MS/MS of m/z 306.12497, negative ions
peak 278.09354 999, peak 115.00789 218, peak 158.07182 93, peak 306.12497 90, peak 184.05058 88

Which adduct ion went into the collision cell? [M-H]-
Which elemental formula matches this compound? C18H17N3O2
Parent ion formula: C18H16N3O2-
Any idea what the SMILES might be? CCOc1ccccc1C(=O)Nc1ccc(-c2ccn[nH]2)cc1
Instrument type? Orbitrap ID-X
Collision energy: NCE 30%
